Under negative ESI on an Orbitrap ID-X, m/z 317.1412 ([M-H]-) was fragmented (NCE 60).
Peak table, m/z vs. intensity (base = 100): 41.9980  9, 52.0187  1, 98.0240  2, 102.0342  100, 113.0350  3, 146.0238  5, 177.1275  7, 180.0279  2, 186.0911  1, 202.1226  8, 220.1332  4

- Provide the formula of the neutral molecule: C19H18N4O
- Assigned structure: CC(C)n1cnc2cc(CNC(=O)c3ccc(C#N)cc3)ccc21
- Give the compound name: 4-CYANO-N-{[1-(PROPAN-2-YL)-1H-1,3-BENZODIAZOL-5-YL]METHYL}BENZAMIDE
